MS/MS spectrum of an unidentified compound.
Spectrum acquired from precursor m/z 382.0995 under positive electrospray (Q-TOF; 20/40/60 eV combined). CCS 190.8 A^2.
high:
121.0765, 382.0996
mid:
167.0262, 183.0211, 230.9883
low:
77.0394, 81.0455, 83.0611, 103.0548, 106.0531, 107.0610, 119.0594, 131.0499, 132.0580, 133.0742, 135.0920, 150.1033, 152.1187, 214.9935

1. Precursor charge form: [M+H]+
2. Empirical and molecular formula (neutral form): C17H20ClN3O3S
3. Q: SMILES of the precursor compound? CC1Cc2cc(S(=O)(=O)NCC3CCn4ccnc4C3)cc(Cl)c2O1
